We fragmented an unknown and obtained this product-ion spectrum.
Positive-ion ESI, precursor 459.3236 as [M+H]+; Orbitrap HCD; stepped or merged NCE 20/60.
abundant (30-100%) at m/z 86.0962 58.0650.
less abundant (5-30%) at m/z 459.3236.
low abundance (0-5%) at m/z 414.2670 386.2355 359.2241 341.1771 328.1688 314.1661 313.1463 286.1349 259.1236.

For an [M+H]+ ion, the uncharged species has mass 459.3236 - 1.0073 = 458.3163 Da.
At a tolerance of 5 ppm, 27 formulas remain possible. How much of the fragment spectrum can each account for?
C28H38N6 +1.2 ppm, 46%
C20H39F5N6 +1.5 ppm, 44%
C20H42N8O2S +2.6 ppm, 44%
best_formula=C28H38N6 ppm_error=+1.2 rdbe=13
Diagnostic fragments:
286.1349 C19H16N3+, loss of C9H23N3
86.0962 C5H12N+, loss of C23H27N5
58.0650 C3H8N+, loss of C25H31N5; dimethyliminium
Annotation: c1(NCCCN(C)C)cc(C)nc2c1ccc1c2ccc2c(NCCCN(C)C)cc(C)nc21, C28H38N6
Be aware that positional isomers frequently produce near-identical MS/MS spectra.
